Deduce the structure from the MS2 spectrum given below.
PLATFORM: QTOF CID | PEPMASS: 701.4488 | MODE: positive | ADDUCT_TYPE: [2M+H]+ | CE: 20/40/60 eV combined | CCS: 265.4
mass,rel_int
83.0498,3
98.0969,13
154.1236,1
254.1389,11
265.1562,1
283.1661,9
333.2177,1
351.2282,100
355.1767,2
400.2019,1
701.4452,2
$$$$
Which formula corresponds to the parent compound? C19H30N2O4
Structure, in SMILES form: CC1(C)CN(C(=O)C2CC(=O)N(C3CCCC3)C2)CC2(CCOC2)O1
